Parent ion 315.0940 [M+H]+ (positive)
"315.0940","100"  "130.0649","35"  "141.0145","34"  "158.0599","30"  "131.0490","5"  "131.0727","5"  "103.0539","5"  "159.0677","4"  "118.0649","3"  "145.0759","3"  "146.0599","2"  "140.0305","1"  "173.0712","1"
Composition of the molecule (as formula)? C17H12F2N2O2. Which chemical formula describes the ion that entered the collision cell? C17H13F2N2O2+. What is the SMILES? O=C(NCc1ccc(-c2ccoc2)nc1)c1c(F)cccc1F. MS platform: Orbitrap ID-X. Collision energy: stepped or merged NCE 20/45/60.
